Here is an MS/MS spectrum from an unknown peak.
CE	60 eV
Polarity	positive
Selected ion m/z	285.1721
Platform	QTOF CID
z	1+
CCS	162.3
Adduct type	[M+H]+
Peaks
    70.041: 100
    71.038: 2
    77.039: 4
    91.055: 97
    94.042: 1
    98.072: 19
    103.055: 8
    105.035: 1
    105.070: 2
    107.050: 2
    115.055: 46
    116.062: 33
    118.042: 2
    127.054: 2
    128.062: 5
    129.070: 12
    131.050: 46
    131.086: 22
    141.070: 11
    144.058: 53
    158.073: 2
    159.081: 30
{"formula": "C16H20N4O", "smiles": "CCn1nncc1CNC(C)c1oc2ccccc2c1C"}
